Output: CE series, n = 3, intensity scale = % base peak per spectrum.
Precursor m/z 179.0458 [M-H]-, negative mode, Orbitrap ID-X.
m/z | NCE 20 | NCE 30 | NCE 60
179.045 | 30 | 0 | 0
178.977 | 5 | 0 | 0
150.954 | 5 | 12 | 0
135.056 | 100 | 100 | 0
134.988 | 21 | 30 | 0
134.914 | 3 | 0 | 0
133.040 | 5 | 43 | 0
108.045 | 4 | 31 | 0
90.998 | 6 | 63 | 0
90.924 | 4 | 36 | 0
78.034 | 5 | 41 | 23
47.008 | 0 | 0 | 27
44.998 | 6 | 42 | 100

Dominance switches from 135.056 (C7H7N2O-) to 44.998 (CHO2-) across the collision energy range.
- What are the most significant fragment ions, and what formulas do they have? 135.056 C7H7N2O-; 133.040 C7H5N2O-; 108.045 C6H6NO-; 78.034 C5H4N-; 44.998 CHO2-
- Neutral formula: C8H8N2O3
- Class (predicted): Organic acids and derivatives > Carboxylic acids and derivatives > Amino acids, peptides, and analogues
- Name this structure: Nicotinuric acid
- Which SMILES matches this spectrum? O=C(O)CNC(=O)c1cccnc1
